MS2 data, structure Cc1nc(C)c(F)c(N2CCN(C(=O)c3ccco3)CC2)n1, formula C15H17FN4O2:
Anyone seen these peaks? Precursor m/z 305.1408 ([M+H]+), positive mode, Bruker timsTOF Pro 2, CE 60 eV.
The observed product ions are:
#peak_mz|Abund
95.013|100
101.052|4
127.067|2
141.083|5
164.072|6
Ion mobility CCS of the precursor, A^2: 171.0
